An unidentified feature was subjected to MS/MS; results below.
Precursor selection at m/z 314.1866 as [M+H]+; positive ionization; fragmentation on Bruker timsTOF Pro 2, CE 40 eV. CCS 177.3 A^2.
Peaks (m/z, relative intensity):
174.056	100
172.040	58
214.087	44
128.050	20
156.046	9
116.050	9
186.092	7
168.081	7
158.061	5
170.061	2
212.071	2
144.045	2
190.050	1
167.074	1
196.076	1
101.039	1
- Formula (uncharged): C18H23N3O2
- What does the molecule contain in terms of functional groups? amide, secondary amine, benzene ring, pyridine
- What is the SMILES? c1ccc2cc(C(=O)N3CCCNCC3)c(OCCC)nc2c1
